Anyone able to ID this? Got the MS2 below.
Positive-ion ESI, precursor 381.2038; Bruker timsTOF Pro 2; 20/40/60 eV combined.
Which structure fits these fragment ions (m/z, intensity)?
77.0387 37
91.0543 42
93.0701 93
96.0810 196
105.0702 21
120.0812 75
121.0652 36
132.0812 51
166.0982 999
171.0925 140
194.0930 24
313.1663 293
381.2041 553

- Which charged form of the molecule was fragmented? [M+H]+
- So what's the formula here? C20H24N6O2
- Structure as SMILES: O=C(Cn1nc2n(c1=O)CCCCC2)NCc1ccccc1Cn1cccn1
